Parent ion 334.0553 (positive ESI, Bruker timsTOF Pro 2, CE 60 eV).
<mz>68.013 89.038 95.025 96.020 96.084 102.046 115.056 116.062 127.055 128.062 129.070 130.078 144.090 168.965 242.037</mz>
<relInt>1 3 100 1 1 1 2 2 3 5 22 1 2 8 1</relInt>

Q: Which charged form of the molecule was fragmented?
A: [M+H]+
Q: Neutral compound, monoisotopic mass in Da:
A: 333.0477
Q: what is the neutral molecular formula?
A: C15H16BrN3O
Q: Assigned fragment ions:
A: 168.965 C7H6Br+; 129.070 C10H9+; 128.062 C10H8+; 95.025 C4H3N2O+
Q: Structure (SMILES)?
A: O=C(c1cn[nH]c1)N1CCC(c2ccc(Br)cc2)CC1
